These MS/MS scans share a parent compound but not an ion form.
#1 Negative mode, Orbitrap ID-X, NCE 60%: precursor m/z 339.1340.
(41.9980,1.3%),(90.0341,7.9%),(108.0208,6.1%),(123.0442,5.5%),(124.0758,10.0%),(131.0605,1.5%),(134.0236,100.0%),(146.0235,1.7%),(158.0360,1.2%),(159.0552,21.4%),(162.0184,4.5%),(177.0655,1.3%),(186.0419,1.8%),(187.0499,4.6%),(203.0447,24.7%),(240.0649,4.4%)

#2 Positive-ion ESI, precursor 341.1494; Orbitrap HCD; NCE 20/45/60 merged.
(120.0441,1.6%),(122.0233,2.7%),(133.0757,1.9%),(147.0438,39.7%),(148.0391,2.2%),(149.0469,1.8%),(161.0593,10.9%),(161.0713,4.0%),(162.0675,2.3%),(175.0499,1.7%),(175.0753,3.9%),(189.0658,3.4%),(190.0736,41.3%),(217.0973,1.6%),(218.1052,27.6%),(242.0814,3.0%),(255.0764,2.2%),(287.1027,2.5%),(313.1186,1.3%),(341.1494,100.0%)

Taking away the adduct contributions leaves 340.1413 from 339.1340 as [M-H]-, 340.1421 from 341.1494 as [M+H]+.
Which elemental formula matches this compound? C19H20N2O4. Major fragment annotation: from the [M+H]+ precursor, 218.1052 C12H14N2O2+, 190.0736 C10H10N2O2+, 189.0658 C10H9N2O2+, 161.0713 C9H9N2O+. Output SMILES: CCOc1ccc(-c2n[nH]c(C)c2Oc2cccc(OC)c2)c(O)c1.
